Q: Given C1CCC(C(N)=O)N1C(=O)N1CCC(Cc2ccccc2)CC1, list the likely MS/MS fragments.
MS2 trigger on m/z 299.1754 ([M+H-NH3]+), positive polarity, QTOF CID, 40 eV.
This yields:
```
81.0704=2
91.0550=100
105.0711=4
117.0709=32
129.0710=4
131.0866=9
157.1019=5
159.1172=5
174.1275=4
202.1234=14
```
Ion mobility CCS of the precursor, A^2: 174.4
